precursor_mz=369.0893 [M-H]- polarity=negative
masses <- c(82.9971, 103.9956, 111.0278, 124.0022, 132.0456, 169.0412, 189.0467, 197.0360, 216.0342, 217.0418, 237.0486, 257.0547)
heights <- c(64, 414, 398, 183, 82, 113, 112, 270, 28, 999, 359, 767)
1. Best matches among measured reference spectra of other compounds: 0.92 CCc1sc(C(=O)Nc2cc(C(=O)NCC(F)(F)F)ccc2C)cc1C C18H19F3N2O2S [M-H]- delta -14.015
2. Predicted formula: C17H17F3N2O2S
3. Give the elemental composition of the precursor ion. C17H16F3N2O2S-
4. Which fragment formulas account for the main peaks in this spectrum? 257.0547 C11H8F3N2O2-; 237.0486 C11H7F2N2O2-; 217.0418 C11H6FN2O2-; 189.0467 C10H6FN2O-; 169.0412 C10H5N2O-; 124.0022 C3HF3NO-; 111.0278 C6H7S-; 103.9956 C3F2NO-
5. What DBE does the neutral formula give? 9
6. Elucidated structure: CCc1ccsc1C(=O)Nc1cc(C(=O)NCC(F)(F)F)ccc1C
7. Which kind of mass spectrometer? Bruker timsTOF Pro 2
8. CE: 40 eV
9. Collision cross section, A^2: 185.2
